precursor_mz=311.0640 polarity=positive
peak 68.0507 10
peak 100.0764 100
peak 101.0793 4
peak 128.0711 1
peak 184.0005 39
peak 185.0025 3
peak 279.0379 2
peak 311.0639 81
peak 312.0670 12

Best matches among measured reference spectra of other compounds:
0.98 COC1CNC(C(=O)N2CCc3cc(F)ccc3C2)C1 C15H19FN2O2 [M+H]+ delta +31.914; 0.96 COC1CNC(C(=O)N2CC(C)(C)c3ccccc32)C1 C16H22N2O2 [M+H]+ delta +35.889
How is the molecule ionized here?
[M+H]+
Mass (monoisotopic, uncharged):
310.0558
Possible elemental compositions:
C19H12ClFO (+2.1 ppm), C12H14N4O2S2 (+2.9 ppm), C13H14ClF3O3 (-5.3 ppm), C14H15ClN2O2S (+7.9 ppm); 81 CHNOPSFCl formulas within 10 ppm
MolecularFormula:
C12H14N4O2S2
Can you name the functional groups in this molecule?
amide; methoxy; secondary amine; pyrrolidine; thiophene
Any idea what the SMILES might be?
COC1CNC(C(=O)Nc2nc(-c3cccs3)ns2)C1
Which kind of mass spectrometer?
Bruker timsTOF Pro 2
Collision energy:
20 eV
CCS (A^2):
172.9
